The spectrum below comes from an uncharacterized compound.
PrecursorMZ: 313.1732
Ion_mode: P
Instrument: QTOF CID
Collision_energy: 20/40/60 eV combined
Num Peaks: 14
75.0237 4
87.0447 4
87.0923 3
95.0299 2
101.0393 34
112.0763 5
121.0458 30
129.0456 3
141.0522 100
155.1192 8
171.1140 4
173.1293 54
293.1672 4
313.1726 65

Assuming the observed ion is [M+H]+, M is 313.1732 - 1.0073 = 312.1659 Da.
At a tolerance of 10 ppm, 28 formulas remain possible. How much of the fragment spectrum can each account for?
C11H20N8O3 +0.3 ppm, 84%
C16H22F2N2O2 +3.2 ppm, 99%
C15H24N2O5 -8.3 ppm, 71%
m/z 293.1672 -> C16H22FN2O2+ (from C16H22F2N2O2); no match within C11H20N8O3.
Highest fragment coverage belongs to C16H22F2N2O2, which deviates by +3.2 ppm and has RDBE 6.
Candidate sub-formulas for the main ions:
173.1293 C8H17N2O2+, loss of C8H6F2
155.1192 C8H15N2O+, loss of C8H8F2O
141.0522 C8H7F2+, loss of C8H16N2O2
112.0763 C6H10NO+, loss of C10H13F2NO
87.0447 C4H7O2+, loss of C12H16F2N2
All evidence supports C16H22F2N2O2 with the connectivity CC(c1ccc(F)cc1F)N1CCN(CCCC(=O)O)CC1.
